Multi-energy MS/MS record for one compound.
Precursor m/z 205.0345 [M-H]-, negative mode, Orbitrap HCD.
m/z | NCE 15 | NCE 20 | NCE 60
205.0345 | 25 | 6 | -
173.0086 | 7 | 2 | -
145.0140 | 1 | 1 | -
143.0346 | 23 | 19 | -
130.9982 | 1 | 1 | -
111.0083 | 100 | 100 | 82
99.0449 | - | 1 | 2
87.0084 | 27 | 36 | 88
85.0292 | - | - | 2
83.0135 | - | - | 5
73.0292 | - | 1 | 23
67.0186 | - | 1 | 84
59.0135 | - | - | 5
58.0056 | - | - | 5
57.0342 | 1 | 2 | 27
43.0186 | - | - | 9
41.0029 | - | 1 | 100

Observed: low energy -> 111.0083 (C5H3O3-) base peak; high energy -> 41.0029 (C2HO-) base peak.
{"formula": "C7H10O7", "np_class": "Fatty acids; Fatty Acids and Conjugates", "smiles": "COC(=O)CC(O)(CC(=O)O)C(=O)O", "reported_from": "Opuntia ficus-indica"}
